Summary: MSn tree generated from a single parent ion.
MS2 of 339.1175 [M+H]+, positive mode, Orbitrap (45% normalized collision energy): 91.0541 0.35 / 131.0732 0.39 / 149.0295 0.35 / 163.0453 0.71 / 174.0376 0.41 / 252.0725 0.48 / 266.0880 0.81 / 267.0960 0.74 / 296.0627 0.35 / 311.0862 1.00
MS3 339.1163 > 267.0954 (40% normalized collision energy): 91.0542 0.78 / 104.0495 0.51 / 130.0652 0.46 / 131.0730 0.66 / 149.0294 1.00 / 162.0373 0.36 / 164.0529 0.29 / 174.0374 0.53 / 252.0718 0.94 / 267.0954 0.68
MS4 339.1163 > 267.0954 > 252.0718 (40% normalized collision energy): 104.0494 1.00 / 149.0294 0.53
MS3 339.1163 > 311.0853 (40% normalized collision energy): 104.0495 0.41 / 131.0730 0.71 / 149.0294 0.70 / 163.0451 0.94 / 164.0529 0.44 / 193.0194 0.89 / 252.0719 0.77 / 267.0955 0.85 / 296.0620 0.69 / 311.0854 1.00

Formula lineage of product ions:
C19H19N2O2S+ -(C3H4O2)-> C16H15N2S+ -(CH3)-> C15H12N2S+
C19H19N2O2S+ -(C2H4)-> C17H15N2O2S+
FORMULA: C19H18N2O2S
CLASS: Amines
SMILES: CCOC(=O)c1ccc(N(C)c2csc(-c3ccccc3)n2)cc1
NAME: Neuropathiazol
